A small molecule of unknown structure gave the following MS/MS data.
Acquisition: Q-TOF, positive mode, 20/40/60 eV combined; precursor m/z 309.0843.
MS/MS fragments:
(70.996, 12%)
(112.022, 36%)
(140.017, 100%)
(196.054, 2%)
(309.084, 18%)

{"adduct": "[M+H]+", "formula": "C13H16N4OS2", "smiles": "O=C(c1sc(C)nc1C)N1CCN(c2nccs2)CC1"}
